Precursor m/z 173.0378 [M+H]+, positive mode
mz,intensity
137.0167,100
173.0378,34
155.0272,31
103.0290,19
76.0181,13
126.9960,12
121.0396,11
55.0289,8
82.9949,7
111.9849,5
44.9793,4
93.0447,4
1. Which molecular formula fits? C6H8N2O2S
2. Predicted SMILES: n1csc(NCC)c1C(=O)O
3. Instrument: Orbitrap ID-X, MSn scans merged into one pseudo-MS2
4. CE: merged NCE 20/30/40/60
